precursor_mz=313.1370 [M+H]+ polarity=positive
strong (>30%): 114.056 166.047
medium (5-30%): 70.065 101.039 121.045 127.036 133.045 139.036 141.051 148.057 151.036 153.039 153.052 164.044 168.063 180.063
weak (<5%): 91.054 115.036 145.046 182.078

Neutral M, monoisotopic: 312.1285. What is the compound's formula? C15H18F2N2O3. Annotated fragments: 168.063 C9H8F2N+, 166.047 C9H6F2N+, 127.036 C7H5F2+, 114.056 C5H8NO2+, 70.065 C4H8N+. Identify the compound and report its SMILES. O=C1OCCN1CCN1CCOC(c2ccc(F)c(F)c2)C1. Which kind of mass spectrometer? Bruker timsTOF Pro 2. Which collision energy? 60 eV. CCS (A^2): 171.7.
